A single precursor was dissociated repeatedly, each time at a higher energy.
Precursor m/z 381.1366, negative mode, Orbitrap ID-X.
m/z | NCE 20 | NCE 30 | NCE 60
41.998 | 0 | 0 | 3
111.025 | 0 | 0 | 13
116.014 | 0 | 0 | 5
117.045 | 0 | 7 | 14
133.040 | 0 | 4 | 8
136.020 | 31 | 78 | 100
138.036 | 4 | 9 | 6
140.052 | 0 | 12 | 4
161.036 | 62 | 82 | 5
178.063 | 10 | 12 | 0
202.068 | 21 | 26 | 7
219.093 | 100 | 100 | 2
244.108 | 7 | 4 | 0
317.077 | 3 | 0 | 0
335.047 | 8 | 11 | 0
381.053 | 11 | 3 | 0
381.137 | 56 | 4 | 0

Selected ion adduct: [M-H]-. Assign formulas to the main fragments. 202.068 C12H9FNO-; 178.063 C8H8N3O2-; 161.036 C8H5N2O2-; 136.020 C7H3FNO-; 117.045 C7H5N2-. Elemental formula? C20H19FN4O3. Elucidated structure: O=C(NCC(=O)N1CCC(c2noc3cc(F)ccc23)CC1)c1cccnc1.
